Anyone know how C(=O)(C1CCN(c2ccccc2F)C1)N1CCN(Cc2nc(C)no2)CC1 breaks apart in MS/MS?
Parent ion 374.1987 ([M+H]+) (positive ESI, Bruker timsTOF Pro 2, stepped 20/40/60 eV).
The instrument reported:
+++ [> 30 %]	164.087 [C10H11FN+] 190.067 [C11H9FNO+] 374.199 [C19H25FN5O2+]
++ [5–30 %]	99.092 [C5H11N2+] 122.040 [C7H5FN+] 127.087 [C6H11N2O+] 162.072 [C10H9FN+] 179.118 [C10H15N2O+] 192.082 [C11H11FNO+] 290.167 [C16H21FN3O+]
+ [≤ 5 %]	95.030 [C6H4F+] 111.092 [C6H11N2+] 124.056 [C7H7FN+]
